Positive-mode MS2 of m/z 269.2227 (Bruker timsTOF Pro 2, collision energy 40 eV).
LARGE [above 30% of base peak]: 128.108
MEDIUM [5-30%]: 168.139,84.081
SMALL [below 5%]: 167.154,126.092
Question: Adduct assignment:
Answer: [M+H]+
Question: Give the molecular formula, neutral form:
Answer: C15H28N2O2
Question: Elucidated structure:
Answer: CCC(C)C(=O)NCCN(C(=O)C(C)CC)C1CC1
